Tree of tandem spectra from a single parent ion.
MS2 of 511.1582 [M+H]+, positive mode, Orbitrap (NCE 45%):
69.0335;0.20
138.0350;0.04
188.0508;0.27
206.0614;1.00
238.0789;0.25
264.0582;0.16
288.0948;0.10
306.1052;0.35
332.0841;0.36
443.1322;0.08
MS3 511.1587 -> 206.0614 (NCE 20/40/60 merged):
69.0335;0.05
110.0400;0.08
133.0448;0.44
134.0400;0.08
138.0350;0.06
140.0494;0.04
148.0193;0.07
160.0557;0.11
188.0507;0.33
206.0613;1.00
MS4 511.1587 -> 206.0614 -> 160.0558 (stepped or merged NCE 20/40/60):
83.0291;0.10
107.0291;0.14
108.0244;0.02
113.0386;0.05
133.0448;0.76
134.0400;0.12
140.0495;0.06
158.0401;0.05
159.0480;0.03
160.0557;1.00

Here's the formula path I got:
C26H22F3N4O4+ -(C15H13F2N3O2)-> C11H9FNO2+ -(CH2O2)-> C10H7FN+
{"formula": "C26H21F3N4O4", "smiles": "O=C(Nc1cc(Oc2cc(F)c(NC(=O)C3(C(=O)Nc4ccc(F)cc4)CC3)cc2F)ccn1)C1CC1", "name": "Altiratinib"}
